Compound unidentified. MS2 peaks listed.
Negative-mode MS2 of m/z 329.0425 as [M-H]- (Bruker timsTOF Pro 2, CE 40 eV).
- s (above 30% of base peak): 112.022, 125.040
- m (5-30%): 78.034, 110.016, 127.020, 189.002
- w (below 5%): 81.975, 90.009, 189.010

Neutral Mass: 330.0508
Precursor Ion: C13H14FN2O3S2-
Fragments: 189.002 C7H6FO3S-; 112.022 C5H6NS-; 90.009 C6H2O-
Formula: C13H15FN2O3S2
Rdbe: 7
Groups: methoxy; sulfonamide; benzene ring; thiazole; aryl fluoride
Smiles: COc1cc(S(=O)(=O)NCc2nc(C)c(C)s2)ccc1F
